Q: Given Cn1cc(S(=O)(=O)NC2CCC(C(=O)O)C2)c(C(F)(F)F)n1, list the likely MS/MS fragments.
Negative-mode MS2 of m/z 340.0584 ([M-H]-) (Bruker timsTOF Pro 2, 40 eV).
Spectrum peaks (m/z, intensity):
peak 228.0060 100; peak 77.9652 12; peak 149.0327 9; peak 133.0073 6; peak 340.0582 4; peak 296.0681 3
Collision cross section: 161.8
